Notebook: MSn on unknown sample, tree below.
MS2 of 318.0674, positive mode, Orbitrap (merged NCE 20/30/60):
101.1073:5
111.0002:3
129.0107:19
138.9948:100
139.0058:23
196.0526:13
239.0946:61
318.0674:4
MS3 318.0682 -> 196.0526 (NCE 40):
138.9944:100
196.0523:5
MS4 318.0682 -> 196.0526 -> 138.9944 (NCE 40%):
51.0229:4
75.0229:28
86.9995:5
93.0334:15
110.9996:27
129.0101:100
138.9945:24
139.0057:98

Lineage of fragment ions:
C12H17ClN3O3S+ -(C2H6N2O2S)-> C10H11ClNO+ -(C3H7N)-> C7H4ClO+
Fragmented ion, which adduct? [M+H]+
Empirical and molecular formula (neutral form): C12H16ClN3O3S
Molecular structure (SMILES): NS(=O)(=O)N1CCCN(C(=O)c2ccc(Cl)cc2)CC1
